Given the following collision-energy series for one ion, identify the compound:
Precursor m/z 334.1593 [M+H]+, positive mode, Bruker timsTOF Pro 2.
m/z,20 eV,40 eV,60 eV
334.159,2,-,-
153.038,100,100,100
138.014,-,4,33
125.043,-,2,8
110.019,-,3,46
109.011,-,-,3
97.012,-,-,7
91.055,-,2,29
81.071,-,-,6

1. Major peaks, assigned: 153.038 C8H9OS+; 110.019 C6H6S+
2. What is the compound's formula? C17H23N3O2S
3. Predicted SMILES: CCc1sc(C(=O)NC(c2nc(C3CC3)no2)C(C)C)cc1C
